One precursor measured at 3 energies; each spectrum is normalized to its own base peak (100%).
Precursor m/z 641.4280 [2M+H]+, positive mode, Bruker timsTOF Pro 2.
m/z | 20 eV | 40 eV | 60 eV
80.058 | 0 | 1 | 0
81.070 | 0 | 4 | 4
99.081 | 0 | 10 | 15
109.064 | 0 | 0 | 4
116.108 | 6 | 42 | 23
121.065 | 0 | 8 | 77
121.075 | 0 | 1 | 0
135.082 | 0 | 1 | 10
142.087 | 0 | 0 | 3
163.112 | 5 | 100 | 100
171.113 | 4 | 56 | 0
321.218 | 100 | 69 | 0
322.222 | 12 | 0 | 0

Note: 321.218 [C18H29N2O3+] is the top peak at low CE, replaced by 163.112 [C11H15O+] once the energy is high.
1. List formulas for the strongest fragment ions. 321.218 C18H29N2O3+, 171.113 C8H15N2O2+, 163.112 C11H15O+, 121.065 C8H9O+, 116.108 C6H14NO+, 99.081 C6H11O+
2. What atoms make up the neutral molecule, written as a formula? C18H28N2O3
3. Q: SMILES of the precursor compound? CCCOc1ccc(CNC(=O)NC2CCCOCC2)c(C)c1
4. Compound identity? 3-[(2-methyl-4-propoxyphenyl)methyl]-1-(oxepan-4-yl)urea
